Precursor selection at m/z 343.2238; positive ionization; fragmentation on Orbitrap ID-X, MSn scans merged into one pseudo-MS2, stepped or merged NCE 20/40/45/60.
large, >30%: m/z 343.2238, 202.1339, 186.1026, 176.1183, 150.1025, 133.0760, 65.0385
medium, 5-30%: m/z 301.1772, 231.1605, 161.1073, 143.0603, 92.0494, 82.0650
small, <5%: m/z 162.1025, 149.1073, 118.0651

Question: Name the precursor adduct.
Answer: [M+H]+
Question: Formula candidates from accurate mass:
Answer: C14H31FN2O6 (-0.3 ppm), C18H26N6O (-0.8 ppm), C10H28ClFN10 (-1.7 ppm), C23H28F2 (+1.8 ppm), C15H32F2N2O2S (+3.7 ppm); 12 CHNOPSFCl formulas within 5 ppm
Question: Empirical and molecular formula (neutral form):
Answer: C18H26N6O
Question: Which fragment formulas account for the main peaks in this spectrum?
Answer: 231.1605 C13H19N4+; 202.1339 C12H16N3+; 186.1026 C11H12N3+; 176.1183 C10H14N3+; 161.1073 C10H13N2+; 150.1025 C8H12N3+; 133.0760 C8H9N2+; 65.0385 C5H5+
Question: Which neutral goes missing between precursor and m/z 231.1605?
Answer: C5H8N2O
Question: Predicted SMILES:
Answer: Cc1nc2c(c(N3CCN(Cc4nc(C(C)C)no4)CC3)n1)CCC2
